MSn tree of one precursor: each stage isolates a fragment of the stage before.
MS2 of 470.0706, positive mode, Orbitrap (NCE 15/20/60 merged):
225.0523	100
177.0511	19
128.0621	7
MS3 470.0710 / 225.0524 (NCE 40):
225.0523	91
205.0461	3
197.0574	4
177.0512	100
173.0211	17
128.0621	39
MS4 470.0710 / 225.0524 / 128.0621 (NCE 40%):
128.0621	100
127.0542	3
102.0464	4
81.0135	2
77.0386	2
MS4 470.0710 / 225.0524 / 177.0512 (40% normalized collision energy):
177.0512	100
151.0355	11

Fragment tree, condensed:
C21H19F3NO4S2+, minus C9H11NO3S2 gives C12H8F3O+, minus C2F3O gives C10H8+
C21H19F3NO4S2+, minus C9H11NO3S2 gives C12H8F3O+, minus CHFO gives C11H7F2+
adduct: [M+H]+
formula: C21H18F3NO4S2
smiles: O=C(c1cccs1)N(Cc1ccc(-c2cccc(C(F)(F)F)c2)o1)C1CCS(=O)(=O)C1
